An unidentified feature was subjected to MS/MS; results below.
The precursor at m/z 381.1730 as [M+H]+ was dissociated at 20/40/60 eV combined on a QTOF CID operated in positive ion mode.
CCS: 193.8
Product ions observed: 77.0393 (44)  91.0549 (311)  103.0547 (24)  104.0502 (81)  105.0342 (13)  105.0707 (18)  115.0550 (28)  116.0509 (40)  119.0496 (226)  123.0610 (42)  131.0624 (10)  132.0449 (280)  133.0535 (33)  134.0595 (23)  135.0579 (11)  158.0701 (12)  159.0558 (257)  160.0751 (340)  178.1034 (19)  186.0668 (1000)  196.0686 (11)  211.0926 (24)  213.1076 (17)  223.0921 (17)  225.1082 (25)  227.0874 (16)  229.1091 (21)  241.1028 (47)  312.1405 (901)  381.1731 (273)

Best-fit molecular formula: C21H21FN4O2
Deduced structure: Cc1cc(C2CN(C(=O)c3ccccc3Cn3cncn3)CCO2)ccc1F
